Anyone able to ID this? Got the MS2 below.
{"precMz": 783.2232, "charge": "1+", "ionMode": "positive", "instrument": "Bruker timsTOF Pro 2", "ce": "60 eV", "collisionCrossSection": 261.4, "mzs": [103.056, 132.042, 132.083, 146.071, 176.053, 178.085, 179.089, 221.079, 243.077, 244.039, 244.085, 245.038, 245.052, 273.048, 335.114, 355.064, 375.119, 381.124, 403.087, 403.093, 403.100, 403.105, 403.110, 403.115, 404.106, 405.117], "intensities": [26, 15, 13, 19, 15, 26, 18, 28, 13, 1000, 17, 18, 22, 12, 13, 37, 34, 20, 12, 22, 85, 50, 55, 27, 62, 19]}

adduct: [2M+Na]+
formula: C21H17FN2O4
smiles: O=C(O)C1Cc2ccccc2CN1C(=O)Cc1coc(-c2ccc(F)cc2)n1
name: 2-{2-[2-(4-fluorophenyl)-1,3-oxazol-4-yl]acetyl}-1,2,3,4-tetrahydroisoquinoline-3-carboxylic acid
